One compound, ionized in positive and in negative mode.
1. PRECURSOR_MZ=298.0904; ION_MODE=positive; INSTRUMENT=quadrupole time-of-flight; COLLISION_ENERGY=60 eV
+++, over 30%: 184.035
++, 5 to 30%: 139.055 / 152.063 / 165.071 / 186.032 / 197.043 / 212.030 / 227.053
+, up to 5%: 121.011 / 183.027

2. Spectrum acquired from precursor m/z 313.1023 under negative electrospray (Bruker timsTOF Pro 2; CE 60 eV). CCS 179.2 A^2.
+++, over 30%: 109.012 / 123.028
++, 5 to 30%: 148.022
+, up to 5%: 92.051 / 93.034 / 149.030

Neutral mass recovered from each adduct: 314.1097 from 298.0904 as [M+H-NH3]+, 314.1096 from 313.1023 as [M-H]-.
- What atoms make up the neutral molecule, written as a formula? C17H18N2O2S
- Major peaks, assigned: from the [M+H-NH3]+ precursor, 227.053 C14H11OS+; 212.030 C13H8OS+; 197.043 C13H9S+; 184.035 C12H8S+; 183.027 C12H7S+
- Compound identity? (2S)-2-{[4-methyl-2-(phenylsulfanyl)phenyl]formamido}propanamide
- Tentative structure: Cc1ccc(C(=O)NC(C)C(N)=O)c(Sc2ccccc2)c1
